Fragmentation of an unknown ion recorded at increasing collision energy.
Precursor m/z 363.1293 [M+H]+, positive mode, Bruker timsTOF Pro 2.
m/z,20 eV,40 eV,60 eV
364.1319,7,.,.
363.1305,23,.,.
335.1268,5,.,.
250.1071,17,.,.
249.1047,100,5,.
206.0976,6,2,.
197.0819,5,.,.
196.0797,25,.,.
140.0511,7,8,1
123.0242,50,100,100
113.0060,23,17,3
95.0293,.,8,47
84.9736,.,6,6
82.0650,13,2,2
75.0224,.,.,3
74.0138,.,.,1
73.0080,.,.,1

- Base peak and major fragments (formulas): 123.0242 C7H4FO+, 95.0293 C6H4F+, 82.0650 C5H8N+
- Empirical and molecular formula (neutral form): C17H19FN4O2S
- Any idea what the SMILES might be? CCc1nnsc1C(=O)N1CCC(NC(=O)c2ccc(F)cc2)CC1
